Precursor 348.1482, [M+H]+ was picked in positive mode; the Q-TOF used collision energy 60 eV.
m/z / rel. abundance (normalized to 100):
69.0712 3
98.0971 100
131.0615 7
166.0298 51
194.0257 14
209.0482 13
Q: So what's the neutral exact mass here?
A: 347.1401
Q: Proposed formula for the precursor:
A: C18H23ClN3O2+
Q: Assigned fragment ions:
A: 209.0482 C10H10ClN2O+; 166.0298 C11H4NO+; 98.0971 C6H12N+
Q: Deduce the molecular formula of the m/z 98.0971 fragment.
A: C6H12N+
Q: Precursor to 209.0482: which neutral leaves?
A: C8H13NO
Q: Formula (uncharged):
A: C18H22ClN3O2
Q: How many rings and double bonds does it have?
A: 9
Q: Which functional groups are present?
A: amide; methoxy; aniline nitrogen; benzene ring; pyridine; piperidine; aryl chloride
Q: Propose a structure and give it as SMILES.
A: COc1ccc2ncc(Cl)c(NCC3CCN(C(C)=O)CC3)c2c1
Q: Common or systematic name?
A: 1-(4-{[(3-chloro-6-methoxyquinolin-4-yl)amino]methyl}piperidin-1-yl)ethan-1-one
